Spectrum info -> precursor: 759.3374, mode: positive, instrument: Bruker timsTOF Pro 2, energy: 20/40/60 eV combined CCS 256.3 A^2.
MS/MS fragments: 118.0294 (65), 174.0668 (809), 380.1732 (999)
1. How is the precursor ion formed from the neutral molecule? [2M+H]+
2. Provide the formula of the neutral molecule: C20H21N5O3
3. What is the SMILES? CCn1nnc2cc(C(=O)N3CC(C(=O)N(C)C)Oc4ccccc43)ccc21
